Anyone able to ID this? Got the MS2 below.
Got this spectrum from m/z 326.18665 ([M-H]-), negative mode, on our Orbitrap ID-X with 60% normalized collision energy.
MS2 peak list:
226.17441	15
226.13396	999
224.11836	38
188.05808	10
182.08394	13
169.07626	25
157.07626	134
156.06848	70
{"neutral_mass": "327.1947", "precursor_ion": "C19H24N3O2-", "fragments": "226.13396 C14H16N3-; 224.11836 C14H14N3-; 157.07626 C10H9N2-; 156.06848 C10H8N2-", "neutral_losses": "C5H8O2 (C5H8O2 (Boc group as isobutene + CO2)) to 226.13396", "formula": "C19H25N3O2", "rdbe": "9", "groups": "carbamate, benzene ring, piperidine, imidazole", "smiles": "CC(C)(C)OC(=O)N1CCCC(c2ncc(-c3ccccc3)[nH]2)C1"}
